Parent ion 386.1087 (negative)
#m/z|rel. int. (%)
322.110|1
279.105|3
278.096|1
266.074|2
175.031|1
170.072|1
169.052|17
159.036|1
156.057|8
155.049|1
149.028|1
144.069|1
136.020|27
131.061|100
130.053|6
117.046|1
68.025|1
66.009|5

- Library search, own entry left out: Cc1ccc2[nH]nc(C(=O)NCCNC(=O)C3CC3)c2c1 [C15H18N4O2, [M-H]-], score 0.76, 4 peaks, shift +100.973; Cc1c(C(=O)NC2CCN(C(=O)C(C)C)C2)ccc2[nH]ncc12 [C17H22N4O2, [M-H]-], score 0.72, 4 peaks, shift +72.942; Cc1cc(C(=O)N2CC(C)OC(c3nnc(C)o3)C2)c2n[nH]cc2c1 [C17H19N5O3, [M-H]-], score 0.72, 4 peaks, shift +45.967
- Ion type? [M-H]-
- Molecular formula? C18H18FN5O2S
- Determine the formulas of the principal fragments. 279.105 C16H12FN4-; 169.052 C9H5N4-; 156.057 C9H6N3-
- Molecular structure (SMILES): COc1cc(F)ccc1-c1ncnc(Nc2cccc(CS(C)(=N)=O)c2)n1
- Title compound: Atuveciclib
- Instrument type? Orbitrap ID-X
- CE: NCE 60
